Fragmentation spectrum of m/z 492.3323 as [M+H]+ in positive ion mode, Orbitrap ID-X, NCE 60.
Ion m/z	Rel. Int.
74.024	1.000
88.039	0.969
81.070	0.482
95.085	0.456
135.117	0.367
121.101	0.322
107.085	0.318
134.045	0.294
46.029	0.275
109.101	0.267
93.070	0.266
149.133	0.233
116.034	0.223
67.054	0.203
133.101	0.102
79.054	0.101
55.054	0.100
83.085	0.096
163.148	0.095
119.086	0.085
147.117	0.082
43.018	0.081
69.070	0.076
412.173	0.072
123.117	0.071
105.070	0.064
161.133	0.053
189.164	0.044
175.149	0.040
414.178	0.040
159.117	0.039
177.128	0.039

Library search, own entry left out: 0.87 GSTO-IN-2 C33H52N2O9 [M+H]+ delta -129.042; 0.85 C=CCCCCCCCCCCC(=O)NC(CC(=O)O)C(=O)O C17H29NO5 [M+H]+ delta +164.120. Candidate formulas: C28H45NO6 (+0.7 ppm), C21H42F5N5O2 (-1.7 ppm), C26H42FN5O3 (-4.4 ppm); 29 CHNOPSFCl formulas within 5 ppm. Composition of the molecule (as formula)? C28H45NO6. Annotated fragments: 88.039 C3H6NO2+, 81.070 C6H9+, 74.024 C2H4NO2+. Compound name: alpha-2,3-sialyltransferase-IN-1. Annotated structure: CC(CCC(=O)O)C1CCC2C3CCC4CC(OC(=O)C(N)CC(=O)O)CCC4(C)C3CCC12C.
